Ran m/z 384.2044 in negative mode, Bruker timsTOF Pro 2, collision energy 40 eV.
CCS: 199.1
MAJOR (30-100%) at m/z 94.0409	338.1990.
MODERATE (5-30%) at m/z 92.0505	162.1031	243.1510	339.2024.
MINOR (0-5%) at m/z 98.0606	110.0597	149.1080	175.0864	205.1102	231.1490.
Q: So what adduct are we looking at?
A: [M+HCOO]-
Q: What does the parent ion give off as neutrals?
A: CH2O2 (formic acid from the adduct) to 338.1990
Q: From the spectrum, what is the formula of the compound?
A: C19H25N5O
Q: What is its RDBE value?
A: 10
Q: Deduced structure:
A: CC(CNc1ccccc1)NC(=O)C1CCN(c2cnccn2)CC1
Q: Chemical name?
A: N-[1-(phenylamino)propan-2-yl]-1-(pyrazin-2-yl)piperidine-4-carboxamide
